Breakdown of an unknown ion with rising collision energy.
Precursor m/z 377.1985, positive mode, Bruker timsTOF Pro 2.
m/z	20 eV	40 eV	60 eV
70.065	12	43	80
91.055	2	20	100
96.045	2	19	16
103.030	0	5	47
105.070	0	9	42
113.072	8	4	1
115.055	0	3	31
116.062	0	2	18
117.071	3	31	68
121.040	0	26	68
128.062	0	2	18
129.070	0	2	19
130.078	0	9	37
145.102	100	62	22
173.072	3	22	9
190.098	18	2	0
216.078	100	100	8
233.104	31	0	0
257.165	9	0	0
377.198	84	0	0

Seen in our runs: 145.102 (C11H13+) tops the low-energy scan, 91.055 (C7H7+) tops the high-energy scan.
What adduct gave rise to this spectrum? [M+H]+. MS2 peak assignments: 233.104 C11H13N4O2+; 216.078 C11H10N3O2+; 190.098 C10H12N3O+; 173.072 C10H9N2O+; 145.102 C11H13+; 130.078 C10H10+; 129.070 C10H9+; 128.062 C10H8+. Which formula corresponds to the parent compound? C22H24N4O2. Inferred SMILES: N#Cc1ccc(OC2CCN(C(=O)NCC3(Cc4ccccc4)CC3)C2)nc1. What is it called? N-[(1-benzylcyclopropyl)methyl]-3-[(5-cyanopyridin-2-yl)oxy]pyrrolidine-1-carboxamide.
